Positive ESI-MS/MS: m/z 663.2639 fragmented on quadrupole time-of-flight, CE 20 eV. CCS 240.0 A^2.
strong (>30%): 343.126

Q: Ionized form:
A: [2M+Na]+
Q: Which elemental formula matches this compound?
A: C16H20N2O5
